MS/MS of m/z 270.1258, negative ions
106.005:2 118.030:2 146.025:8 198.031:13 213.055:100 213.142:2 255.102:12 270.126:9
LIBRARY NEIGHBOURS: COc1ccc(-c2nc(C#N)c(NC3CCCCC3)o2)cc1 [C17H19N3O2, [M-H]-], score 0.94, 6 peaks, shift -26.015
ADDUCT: [M-H]-
CANDIDATE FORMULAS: C9H23Cl2N5 (+0.1 ppm), C10H20F3N3S (+0.3 ppm), C15H17N3O2 (+3.7 ppm); 19 CHNOPSFCl formulas within 10 ppm
FORMULA: C15H17N3O2
NEUTRAL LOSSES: CH3 (a methyl radical) to 255.102
SMILES: COc1ccc(-c2nc(C#N)c(NCC(C)C)o2)cc1
INSTRUMENT: Bruker timsTOF Pro 2
COLLISION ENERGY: stepped 20/40/60 eV
CCS: 171.8
